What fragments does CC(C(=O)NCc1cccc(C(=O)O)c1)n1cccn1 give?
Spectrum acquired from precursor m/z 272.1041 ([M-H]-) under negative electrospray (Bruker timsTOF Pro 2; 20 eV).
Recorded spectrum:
• 67.0314|26
• 104.0515|23
• 132.0444|8
• 138.0668|22
• 160.0766|11
• 228.1144|71
• 272.1046|100
Ion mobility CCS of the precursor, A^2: 164.4
